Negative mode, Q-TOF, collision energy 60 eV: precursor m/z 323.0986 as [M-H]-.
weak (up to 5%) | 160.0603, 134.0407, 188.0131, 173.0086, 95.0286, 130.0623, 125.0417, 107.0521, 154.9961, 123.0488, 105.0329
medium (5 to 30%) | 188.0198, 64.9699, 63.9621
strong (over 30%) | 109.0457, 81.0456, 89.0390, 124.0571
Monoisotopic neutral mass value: 324.1056. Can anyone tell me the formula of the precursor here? C14H16FN4O2S-. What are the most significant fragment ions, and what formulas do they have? 109.0457 C7H6F-; 89.0390 C7H5-; 81.0456 C4H5N2-. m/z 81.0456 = C4H5N2-. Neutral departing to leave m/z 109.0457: C7H10N4O2S. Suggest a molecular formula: C14H17FN4O2S. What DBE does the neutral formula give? 8. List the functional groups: sulfonamide, benzene ring, aryl fluoride. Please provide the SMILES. Cc1c(F)cccc1S(=O)(=O)NCc1nnc(C)n1C1CC1.
